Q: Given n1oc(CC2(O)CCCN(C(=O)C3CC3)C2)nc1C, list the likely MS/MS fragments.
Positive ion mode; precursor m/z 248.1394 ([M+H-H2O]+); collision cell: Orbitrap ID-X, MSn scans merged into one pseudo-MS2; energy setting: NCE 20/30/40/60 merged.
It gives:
180.1132	100	C9H14N3O+
96.0807	99	C6H10N+
69.0332	52	C4H5O+
159.0066	31
248.1400	26	C13H18N3O2+
124.0757	18	C7H10NO+
81.0573	9	C5H7N+
80.0494	7	C5H6N+
